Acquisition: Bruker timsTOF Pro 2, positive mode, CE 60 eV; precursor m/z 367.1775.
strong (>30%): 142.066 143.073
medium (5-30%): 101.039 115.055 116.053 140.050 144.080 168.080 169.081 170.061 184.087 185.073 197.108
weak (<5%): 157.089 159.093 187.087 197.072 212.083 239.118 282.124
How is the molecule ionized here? [M+H]+
Candidate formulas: C20H22N4O3 (+2.8 ppm), C16H28ClFN2O4 (-5.3 ppm), C25H22N2O (-8.2 ppm); 61 CHNOPSFCl formulas within 10 ppm
Molecular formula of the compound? C20H22N4O3
Assigned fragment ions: 185.073 C11H9N2O+, 143.073 C10H9N+, 142.066 C10H8N+
Which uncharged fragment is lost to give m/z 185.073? C9H14N2O2
What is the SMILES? Cc1cc(C(=O)N2CCOCC2c2noc(C(C)C)n2)c2ccccc2n1
